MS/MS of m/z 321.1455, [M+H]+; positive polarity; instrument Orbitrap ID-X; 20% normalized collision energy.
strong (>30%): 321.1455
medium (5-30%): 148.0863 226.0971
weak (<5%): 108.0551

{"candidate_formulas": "C17H16N6O (-1.0 ppm), C19H19F3O (-1.8 ppm), C9H18ClFN10 (-1.9 ppm), C15H25ClO5 (-2.6 ppm); 22 CHNOPSFCl formulas within 5 ppm", "formula": "C17H16N6O", "precursor_ion": "C17H17N6O+", "smiles": "O=c1ccc(-c2ccncc2)nn1CC1CN(c2ncccn2)C1", "name": "6-(pyridin-4-yl)-2-{[1-(pyrimidin-2-yl)azetidin-3-yl]methyl}-2,3-dihydropyridazin-3-one"}
